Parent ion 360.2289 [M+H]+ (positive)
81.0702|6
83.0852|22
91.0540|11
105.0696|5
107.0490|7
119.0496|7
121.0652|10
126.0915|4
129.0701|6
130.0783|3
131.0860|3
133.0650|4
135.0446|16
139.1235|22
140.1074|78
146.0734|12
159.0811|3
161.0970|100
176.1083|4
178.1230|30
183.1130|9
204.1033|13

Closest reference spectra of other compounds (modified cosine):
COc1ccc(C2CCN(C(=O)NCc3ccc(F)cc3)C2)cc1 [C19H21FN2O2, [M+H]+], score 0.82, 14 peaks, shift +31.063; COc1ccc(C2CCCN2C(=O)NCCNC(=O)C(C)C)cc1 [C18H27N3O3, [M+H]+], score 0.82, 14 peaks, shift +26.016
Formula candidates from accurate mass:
C20H29N3O3 (+2.0 ppm), C18H31F2N3S (+2.6 ppm), C15H27F2N7O (-8.0 ppm); 28 CHNOPSFCl formulas within 10 ppm
Suggest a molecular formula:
C20H29N3O3
Substructures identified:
amide; methoxy; urea; benzene ring; pyrrolidine
Molecular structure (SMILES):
CNC(=O)C1CCC(NC(=O)N2CCC(c3ccc(OC)cc3)C2)CC1
Instrument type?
Bruker timsTOF Pro 2
Energy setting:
40 eV
Collision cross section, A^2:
198.4
